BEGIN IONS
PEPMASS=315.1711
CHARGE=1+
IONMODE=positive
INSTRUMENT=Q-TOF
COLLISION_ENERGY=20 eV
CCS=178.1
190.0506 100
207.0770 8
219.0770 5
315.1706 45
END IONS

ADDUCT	[M+H]+
FORMULA	C18H22N2O3
FRAGMENTS	219.0770 C11H11N2O3+, 207.0770 C10H11N2O3+, 190.0506 C10H8NO3+
SMILES	O=C1NCCOc2ccc(C(=O)N3CCC3C3CCCC3)cc21
